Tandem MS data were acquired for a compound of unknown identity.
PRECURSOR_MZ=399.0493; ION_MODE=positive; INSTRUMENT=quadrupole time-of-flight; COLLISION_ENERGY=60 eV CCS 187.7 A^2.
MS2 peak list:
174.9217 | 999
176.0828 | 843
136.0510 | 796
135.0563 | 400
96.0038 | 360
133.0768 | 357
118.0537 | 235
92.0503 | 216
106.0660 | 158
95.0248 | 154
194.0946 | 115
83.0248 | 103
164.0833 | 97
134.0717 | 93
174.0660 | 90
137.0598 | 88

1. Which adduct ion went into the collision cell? [M+H]+
2. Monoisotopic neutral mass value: 398.0412
3. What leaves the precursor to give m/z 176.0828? C6H10BrNOS
4. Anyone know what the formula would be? C15H19BrN4O2S
5. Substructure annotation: urea, thiophene, pyrazole, aryl bromide
6. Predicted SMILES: CN(Cc1ccc(Br)s1)C(=O)Nc1cc(C2CCCO2)nn1C
